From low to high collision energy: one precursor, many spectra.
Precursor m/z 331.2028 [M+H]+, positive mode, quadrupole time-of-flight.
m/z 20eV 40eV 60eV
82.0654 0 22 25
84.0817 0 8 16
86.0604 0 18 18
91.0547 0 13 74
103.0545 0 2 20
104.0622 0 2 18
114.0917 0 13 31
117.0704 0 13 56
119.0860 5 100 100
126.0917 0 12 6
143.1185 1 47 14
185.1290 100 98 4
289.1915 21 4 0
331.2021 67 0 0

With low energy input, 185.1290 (C9H17N2O2+) is the prominent product ion; with high energy input, 119.0860 (C9H11+) is.
Major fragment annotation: 289.1915 C17H25N2O2+, 185.1290 C9H17N2O2+, 143.1185 C7H15N2O+, 126.0917 C7H12NO+, 119.0860 C9H11+, 117.0704 C9H9+, 114.0917 C6H12NO+, 104.0622 C8H8+
Candidate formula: C19H26N2O3
Candidate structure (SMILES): CCc1ccccc1CC(=O)N1CCC2OCCN(C(C)=O)C2C1
